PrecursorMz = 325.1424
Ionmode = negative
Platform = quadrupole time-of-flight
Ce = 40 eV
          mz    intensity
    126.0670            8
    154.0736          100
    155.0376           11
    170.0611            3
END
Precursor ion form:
[M-H]-
Neutral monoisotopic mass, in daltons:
326.1491
Determine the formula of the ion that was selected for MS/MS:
C16H17N6O2-
Assign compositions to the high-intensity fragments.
170.0611 C11H8NO-, 154.0736 C5H8N5O-, 126.0670 C5H8N3O-
Looking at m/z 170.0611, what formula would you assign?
C11H8NO-
Which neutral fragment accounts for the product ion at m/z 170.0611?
C5H9N5O
Provide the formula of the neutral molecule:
C16H18N6O2
From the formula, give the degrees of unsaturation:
11
Annotated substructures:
amide; benzene ring; indole; morpholine
Structure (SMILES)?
Cn1cc(CC(=O)N2CCOC(c3nnn[nH]3)C2)c2ccccc21
